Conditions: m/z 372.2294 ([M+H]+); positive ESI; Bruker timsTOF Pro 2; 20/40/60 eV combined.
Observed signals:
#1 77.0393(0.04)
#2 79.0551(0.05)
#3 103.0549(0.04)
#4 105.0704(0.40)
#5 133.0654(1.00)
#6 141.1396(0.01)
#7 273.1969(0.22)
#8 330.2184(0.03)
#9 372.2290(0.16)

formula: C21H29N3O3
smiles: CC(=O)NCC(=O)N1CCCC2CN(C(=O)c3cccc(C)c3C)CCC21
